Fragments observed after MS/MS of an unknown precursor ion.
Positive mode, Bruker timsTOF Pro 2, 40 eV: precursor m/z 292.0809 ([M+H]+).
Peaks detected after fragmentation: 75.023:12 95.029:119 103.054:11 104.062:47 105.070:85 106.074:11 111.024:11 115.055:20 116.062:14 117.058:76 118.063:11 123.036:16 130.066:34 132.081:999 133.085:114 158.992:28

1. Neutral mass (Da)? 291.0729
2. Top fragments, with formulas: 117.058 C8H7N+; 105.070 C8H9+; 95.029 C6H4F+
3. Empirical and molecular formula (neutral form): C15H14FNO2S
4. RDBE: 9
5. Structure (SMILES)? O=S(=O)(c1ccccc1F)N1CCc2ccccc2C1
